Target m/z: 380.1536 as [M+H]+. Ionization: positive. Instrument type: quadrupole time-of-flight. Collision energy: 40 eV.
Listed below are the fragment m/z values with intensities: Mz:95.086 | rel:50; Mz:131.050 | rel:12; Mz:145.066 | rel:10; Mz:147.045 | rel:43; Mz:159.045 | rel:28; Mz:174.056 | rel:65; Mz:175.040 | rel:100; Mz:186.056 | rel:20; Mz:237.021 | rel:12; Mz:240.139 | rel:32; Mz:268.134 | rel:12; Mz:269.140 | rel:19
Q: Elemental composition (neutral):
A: C19H25NO5S
Q: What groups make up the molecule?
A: amide; methoxy; benzene ring; furan
Q: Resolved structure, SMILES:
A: COC1CCCCCC1NC(=O)c1oc2ccccc2c1CS(C)(=O)=O
